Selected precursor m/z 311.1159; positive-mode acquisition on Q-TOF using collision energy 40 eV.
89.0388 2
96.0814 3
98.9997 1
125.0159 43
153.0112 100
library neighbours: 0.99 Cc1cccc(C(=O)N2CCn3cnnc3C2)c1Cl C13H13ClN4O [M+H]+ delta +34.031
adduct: [M+H]+
formula: C15H19ClN2O3
fragments: 153.0112 C8H6ClO+; 125.0159 C7H6Cl+; 96.0814 C6H10N+
diagnostic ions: 125.0159 = chlorobenzyl
smiles: OC1(CC(N)=O)CCCN(C(=O)c2cccc(Cl)c2C)C1
